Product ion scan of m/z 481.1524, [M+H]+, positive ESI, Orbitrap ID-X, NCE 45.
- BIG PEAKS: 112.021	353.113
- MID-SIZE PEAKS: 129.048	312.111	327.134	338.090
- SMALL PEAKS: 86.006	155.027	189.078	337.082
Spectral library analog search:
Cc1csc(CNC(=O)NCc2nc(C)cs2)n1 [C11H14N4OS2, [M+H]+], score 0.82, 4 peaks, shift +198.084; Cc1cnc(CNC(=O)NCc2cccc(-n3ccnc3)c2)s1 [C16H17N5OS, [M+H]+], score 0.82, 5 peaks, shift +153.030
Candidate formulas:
C14H30FN4O9PS (-0.8 ppm), C16H22F6N4O6 (+1.6 ppm), C24H24N4O5S (-3.4 ppm); 187 CHNOPSFCl formulas within 5 ppm
What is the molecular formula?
C24H24N4O5S
Fragment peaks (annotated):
353.113 C19H17N2O5+; 338.090 C18H14N2O5+; 327.134 C18H19N2O4+; 312.111 C17H16N2O4+; 129.048 C5H9N2S+; 112.021 C5H6NS+
What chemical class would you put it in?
Organooxygen compounds / Ethers
Which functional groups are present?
methoxy; urea; benzene ring; pyridine; thiazole
Resolved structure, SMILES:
COc1cc(Oc2ccnc3cc(OC)c(OC)cc23)ccc1NC(=O)NC(C)c1nccs1
